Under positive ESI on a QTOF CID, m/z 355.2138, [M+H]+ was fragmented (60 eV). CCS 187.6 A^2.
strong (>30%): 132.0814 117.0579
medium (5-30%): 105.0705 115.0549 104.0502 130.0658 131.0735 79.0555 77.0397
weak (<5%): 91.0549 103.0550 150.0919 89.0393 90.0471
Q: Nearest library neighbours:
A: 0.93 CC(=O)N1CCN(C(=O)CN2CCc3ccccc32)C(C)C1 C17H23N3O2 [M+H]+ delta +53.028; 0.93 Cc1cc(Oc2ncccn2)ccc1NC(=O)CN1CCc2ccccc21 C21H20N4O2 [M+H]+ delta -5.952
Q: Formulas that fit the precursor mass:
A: C20H26N4O2 (+2.7 ppm), C12H30N6O4S (+4.5 ppm), C15H27ClN8 (+5.1 ppm), C10H30N10S2 (-8.8 ppm), C13H31N4O5P (+9.4 ppm); 37 CHNOPSFCl formulas within 10 ppm
Q: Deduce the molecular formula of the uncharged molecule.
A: C20H26N4O2
Q: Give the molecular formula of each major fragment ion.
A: 132.0814 C9H10N+, 117.0579 C8H7N+, 115.0549 C9H7+
Q: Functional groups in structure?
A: amide, pyridine, piperidine
Q: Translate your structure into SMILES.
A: CC(C)c1nc(C2CCCN(C(=O)c3ccc4c(n3)CCCC4)C2)no1
